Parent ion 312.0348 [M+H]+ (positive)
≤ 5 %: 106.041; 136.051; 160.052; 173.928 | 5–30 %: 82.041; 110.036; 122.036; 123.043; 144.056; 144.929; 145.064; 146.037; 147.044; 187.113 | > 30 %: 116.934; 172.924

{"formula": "C12H14BrN3O2", "fragments": "172.924 C5H2BrO2+; 116.934 C3H2Br+; 110.036 C4H4N3O+", "rdbe": "7", "groups": "amide; furan; pyrazole; aryl bromide", "smiles": "CCCCc1cc(NC(=O)c2ccc(Br)o2)[nH]n1", "instrument": "Bruker timsTOF Pro 2", "collision_energy": "60 eV", "ccs": "168.0"}
